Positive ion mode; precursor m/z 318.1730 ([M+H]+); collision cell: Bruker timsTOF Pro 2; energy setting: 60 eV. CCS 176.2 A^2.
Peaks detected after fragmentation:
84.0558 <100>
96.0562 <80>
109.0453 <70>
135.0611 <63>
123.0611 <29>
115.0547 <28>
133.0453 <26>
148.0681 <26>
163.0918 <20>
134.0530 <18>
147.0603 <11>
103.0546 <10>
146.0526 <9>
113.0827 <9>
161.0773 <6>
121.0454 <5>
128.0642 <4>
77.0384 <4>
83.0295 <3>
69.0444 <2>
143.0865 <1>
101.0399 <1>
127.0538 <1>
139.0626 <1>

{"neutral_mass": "317.1652", "precursor_ion": "C16H21FN5O+", "fragments": "135.0611 C9H8F+; 123.0611 C8H8F+; 109.0453 C7H6F+; 96.0562 C4H6N3+; 84.0558 C3H6N3+", "diagnostic_ions": "109.0453 = fluorobenzyl", "formula": "C16H20FN5O", "rdbe": "9", "groups": "urea; benzene ring; aryl fluoride", "smiles": "CC1CCc2c(F)cccc2C1NC(=O)NCc1ncnn1C"}
